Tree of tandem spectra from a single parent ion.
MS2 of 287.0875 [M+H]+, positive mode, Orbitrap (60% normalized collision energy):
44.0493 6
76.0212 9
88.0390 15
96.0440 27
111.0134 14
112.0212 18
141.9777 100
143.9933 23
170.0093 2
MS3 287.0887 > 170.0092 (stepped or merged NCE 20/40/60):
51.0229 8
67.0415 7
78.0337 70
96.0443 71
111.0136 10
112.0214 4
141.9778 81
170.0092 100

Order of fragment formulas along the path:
C12H19N2O2S2+ -(C5H11NO2)-> C7H8NS2+
1. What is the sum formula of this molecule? C12H18N2O2S2
2. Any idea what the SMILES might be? CC(C)(C)OC(=O)NCCSSc1ccccn1
